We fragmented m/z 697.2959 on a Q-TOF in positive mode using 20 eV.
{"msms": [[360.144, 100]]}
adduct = [2M+Na]+
formula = C18H19N5O2
fragments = 360.144 C18H19N5NaO2+
